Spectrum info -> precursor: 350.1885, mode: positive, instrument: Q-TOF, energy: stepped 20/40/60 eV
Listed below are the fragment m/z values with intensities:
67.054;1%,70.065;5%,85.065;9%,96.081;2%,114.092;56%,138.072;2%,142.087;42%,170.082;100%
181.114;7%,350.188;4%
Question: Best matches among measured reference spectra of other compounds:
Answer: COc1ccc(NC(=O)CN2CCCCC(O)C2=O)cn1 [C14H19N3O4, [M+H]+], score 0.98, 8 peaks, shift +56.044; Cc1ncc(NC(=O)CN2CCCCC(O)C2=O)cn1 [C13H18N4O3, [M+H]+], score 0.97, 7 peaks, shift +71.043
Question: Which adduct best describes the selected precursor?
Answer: [M+H]+
Question: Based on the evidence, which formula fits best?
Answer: C18H24FN3O3
Question: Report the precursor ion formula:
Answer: C18H25FN3O3+
Question: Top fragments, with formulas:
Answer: 170.082 C8H12NO3+; 142.087 C7H12NO2+; 114.092 C6H12NO+
Question: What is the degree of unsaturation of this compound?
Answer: 8
Question: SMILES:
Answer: O=C(CN1CCCCC(O)C1=O)N1CCN(c2ccccc2F)CC1
